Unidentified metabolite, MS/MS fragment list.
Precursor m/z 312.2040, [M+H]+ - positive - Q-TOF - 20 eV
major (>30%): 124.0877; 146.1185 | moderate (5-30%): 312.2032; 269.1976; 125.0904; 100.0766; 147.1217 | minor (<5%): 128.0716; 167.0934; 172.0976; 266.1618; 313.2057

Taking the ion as [M+H]+, the neutral mass is 312.2040 - 1.0073 = 311.1967 Da.
Q: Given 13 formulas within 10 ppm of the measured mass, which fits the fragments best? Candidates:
C11H26FN5O4 -0.5 ppm, 90%
C14H25N5O3 +3.2 ppm, 94%
C12H22FN9 -4.8 ppm, 52%
C9H23F2N9O -8.5 ppm, 54%
Looks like C14H25N5O3 is the answer: fragments fit, +3.2 ppm, RDBE 5.
Interpretation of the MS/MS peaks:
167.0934 C7H11N4O+, loss of C7H15NO2
146.1185 C7H16NO2+, loss of C7H10N4O
128.0716 C6H10NO2+, loss of C8H16N4O
124.0877 C6H10N3+, loss of C8H16N2O3
100.0766 C5H10NO+, loss of C9H16N4O2; methylene-morpholinium
Cleavage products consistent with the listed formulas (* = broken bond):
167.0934 *C(=O)NCc1nn(CC)nc1C
146.1185 *N1CCOC(COCC)C1
124.0877 *Cc1nn(CC)nc1C
100.0766 *CC1CN(*)CCO1
On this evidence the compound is 2-(ethoxymethyl)-N-[(2-ethyl-5-methyl-2H-1,2,3-triazol-4-yl)methyl]morpholine-4-carboxamide (C14H25N5O3), SMILES CCOCC1CN(C(=O)NCc2nn(CC)nc2C)CCO1.
